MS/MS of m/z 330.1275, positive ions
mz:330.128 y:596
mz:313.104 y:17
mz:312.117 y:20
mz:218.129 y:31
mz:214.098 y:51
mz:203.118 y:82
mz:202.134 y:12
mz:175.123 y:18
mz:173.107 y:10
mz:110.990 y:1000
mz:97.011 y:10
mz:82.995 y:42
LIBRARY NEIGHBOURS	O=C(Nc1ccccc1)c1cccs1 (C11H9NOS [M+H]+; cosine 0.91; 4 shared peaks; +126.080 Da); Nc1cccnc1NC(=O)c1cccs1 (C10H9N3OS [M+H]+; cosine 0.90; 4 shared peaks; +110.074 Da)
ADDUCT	[M+H]+
CANDIDATE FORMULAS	C10H19N9S2 (-0.8 ppm), C17H19N3O2S (+1.3 ppm), C9H17F6N3O3 (+8.5 ppm); 53 CHNOPSFCl formulas within 10 ppm
FORMULA	C17H19N3O2S
RDBE	10
SMILES	NC(=O)c1ccc(N2CCCCC2)c(NC(=O)c2cccs2)c1
INSTRUMENT	Bruker timsTOF Pro 2
COLLISION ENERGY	20/40/60 eV combined
CCS	179.6
